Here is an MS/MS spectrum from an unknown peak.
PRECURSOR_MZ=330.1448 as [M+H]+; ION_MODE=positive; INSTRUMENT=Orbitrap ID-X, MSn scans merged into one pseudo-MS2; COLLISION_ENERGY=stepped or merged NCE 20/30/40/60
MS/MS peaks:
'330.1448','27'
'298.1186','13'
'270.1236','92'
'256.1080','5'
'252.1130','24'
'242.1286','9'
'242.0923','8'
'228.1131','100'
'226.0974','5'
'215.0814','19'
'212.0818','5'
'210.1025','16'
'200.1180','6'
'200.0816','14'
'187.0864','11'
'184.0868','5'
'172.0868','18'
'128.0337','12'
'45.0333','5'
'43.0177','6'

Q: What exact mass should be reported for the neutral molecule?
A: 329.1376
Q: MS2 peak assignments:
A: 270.1236 C15H16N3O2+; 252.1130 C15H14N3O+; 228.1131 C13H14N3O+; 215.0814 C12H11N2O2+; 172.0868 C10H10N3+
Q: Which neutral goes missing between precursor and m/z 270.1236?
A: C2H4O2
Q: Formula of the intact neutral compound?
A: C17H19N3O4
Q: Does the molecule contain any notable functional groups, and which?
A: amide; methoxy; benzene ring
Q: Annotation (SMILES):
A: COCC(=O)N1CCCc2ccc(NC(=O)c3cc(C)on3)cc21
